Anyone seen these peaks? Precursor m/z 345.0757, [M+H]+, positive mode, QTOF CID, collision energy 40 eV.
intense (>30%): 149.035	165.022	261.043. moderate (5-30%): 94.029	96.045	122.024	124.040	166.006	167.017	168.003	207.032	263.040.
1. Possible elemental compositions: C11H16ClF3N4OS (-0.4 ppm), C8H15Cl2FN8O2 (+1.5 ppm), C12H14F2N6S2 (-1.5 ppm), C16H13ClN4O3 (+2.3 ppm), C19H11F3O3 (+7.0 ppm); 116 CHNOPSFCl formulas within 10 ppm
2. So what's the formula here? C16H13ClN4O3
3. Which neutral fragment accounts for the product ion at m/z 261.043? C3H4N2O
4. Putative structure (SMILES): c1(C(NC(=O)c2cncc(O)c2)c2noc(C)n2)ccc(Cl)cc1
